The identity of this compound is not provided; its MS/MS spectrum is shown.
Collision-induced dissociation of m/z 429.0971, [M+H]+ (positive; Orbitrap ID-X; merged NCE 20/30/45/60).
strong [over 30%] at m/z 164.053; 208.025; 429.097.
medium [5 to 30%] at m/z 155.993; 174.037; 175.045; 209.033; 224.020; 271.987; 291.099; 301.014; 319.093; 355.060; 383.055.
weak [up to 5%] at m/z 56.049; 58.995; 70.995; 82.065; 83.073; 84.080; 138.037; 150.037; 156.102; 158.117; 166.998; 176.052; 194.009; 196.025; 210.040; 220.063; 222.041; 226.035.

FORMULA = C18H24N2O4S3
GROUPS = ester, sulfonamide, piperidine, thiophene, thiazole
SMILES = CCOC(=O)C1CCCN(S(=O)(=O)c2cc(-c3nc(C)c(C)s3)sc2C)C1
NAME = ETHYL 1-{[5-(4,5-DIMETHYL-1,3-THIAZOL-2-YL)-2-METHYLTHIOPHEN-3-YL]SULFONYL}PIPERIDINE-3-CARBOXYLATE
